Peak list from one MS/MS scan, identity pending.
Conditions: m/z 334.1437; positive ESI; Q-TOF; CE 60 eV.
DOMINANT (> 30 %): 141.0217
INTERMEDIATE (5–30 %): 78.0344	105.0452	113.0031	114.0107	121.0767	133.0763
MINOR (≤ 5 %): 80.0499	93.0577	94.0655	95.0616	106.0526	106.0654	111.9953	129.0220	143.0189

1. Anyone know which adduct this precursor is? [M+H]+
2. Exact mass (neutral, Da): 333.1356
3. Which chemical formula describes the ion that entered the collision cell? C16H21ClN5O+
4. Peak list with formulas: 141.0217 C6H6ClN2+; 133.0763 C8H9N2+; 121.0767 C7H9N2+; 114.0107 C5H5ClN+; 111.9953 C5H3ClN+; 106.0526 C6H6N2+; 105.0452 C6H5N2+; 78.0344 C5H4N+
5. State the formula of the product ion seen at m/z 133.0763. C8H9N2+
6. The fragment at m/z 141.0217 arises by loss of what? C10H15N3O
7. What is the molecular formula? C16H20ClN5O
8. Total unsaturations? 9
9. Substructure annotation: lactam; aniline nitrogen; pyridine; pyrazole; aryl chloride
10. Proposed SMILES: CN1C(=O)CCC(CNc2ccncc2Cl)C1c1cnn(C)c1
